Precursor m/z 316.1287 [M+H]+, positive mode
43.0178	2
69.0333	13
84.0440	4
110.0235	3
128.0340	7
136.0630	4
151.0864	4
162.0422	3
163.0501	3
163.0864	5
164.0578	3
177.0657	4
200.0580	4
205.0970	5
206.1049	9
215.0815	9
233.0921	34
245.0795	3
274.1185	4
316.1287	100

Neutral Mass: 315.1219
Formula: C16H17N3O4
Fragments: 233.0921 C12H13N2O3+, 215.0815 C12H11N2O2+, 206.1049 C11H14N2O2+, 205.0970 C11H13N2O2+, 177.0657 C9H9N2O2+, 163.0864 C9H11N2O+, 151.0864 C8H11N2O+, 69.0333 C4H5O+
Smiles: COc1cc(NC(=O)c2cc(C)on2)ccc1N1CCCC1=O
Instrument: Orbitrap ID-X, MSn scans merged into one pseudo-MS2
Collision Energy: NCE 20/40/45/60 merged
